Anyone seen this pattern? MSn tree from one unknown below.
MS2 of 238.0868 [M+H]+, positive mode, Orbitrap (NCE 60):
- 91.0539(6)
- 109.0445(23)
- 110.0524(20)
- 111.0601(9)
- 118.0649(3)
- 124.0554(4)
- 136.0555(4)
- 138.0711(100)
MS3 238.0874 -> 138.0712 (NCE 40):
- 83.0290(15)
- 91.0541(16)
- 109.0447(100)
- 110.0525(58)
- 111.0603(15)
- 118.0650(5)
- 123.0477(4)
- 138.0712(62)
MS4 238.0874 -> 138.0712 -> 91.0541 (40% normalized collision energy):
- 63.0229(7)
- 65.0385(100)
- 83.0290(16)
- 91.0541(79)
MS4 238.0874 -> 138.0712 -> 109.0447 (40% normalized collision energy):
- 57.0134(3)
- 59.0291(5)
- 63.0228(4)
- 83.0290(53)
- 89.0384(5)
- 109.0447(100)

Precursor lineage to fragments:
C12H13FNO3+ -(C4H4O3)-> C8H9FN+ -(CH2FN)-> C7H7+
C12H13FNO3+ -(C4H4O3)-> C8H9FN+ -(CH3N)-> C7H6F+
formula	C12H12FNO3
smiles	Cc1ccc(N2CC(C(=O)O)CC2=O)cc1F
name	1-(3-fluoro-4-methylphenyl)-5-oxopyrrolidine-3-carboxylic acid
